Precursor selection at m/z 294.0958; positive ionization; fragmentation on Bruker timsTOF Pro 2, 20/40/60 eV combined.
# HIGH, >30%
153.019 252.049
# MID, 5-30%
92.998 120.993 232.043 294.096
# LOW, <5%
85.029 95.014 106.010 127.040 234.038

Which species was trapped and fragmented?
[M+H]+
MolecularFormula:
C12H14F3NO4
Assigned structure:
C(=O)(c1cc(C(=O)OC)co1)N(CC(F)(F)F)C(C)C
Exam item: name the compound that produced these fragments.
methyl 5-[(propan-2-yl)(2,2,2-trifluoroethyl)carbamoyl]furan-3-carboxylate
